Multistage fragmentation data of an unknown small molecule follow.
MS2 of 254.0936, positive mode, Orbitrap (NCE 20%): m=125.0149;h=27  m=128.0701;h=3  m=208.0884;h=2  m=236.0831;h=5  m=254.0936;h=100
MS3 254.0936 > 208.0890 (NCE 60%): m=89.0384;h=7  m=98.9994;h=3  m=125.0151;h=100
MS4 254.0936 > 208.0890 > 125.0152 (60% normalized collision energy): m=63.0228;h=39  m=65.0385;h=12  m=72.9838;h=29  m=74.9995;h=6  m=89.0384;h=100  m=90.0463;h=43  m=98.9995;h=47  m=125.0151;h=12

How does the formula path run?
C13H17ClNO2+ -(CH2O2)-> C12H15ClN+ -(C5H9N)-> C7H6Cl+
Which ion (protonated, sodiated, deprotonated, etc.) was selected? [M+H]+. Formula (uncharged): C13H16ClNO2. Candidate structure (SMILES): O=C(O)C1CCCN(Cc2ccccc2Cl)C1.
